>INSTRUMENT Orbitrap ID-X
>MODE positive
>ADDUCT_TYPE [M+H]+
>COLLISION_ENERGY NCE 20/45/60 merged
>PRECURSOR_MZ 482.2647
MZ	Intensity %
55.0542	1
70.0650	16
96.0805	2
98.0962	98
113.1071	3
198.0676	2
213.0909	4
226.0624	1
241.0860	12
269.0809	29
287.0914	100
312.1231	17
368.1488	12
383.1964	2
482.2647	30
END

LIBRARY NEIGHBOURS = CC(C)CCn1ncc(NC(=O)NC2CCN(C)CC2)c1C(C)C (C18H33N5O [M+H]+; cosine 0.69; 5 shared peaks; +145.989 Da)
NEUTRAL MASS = 481.2577
CANDIDATE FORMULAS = C27H35N3O5 (-0.5 ppm), C18H37FN7O5P (-0.7 ppm), C15H38F2N7O6P (-3.1 ppm), C17H36ClF4N7O2 (+4.0 ppm); 66 CHNOPSFCl formulas within 5 ppm
FORMULA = C27H35N3O5
FRAGMENTS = 312.1231 C18H18NO4+; 269.0809 C16H13O4+; 98.0962 C6H12N+
SMILES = CCC(=O)N1CCOc2c(cc(-c3cc(OC)cc(OC)c3)cc2C(=O)NC2CCCN(C)C2)C1
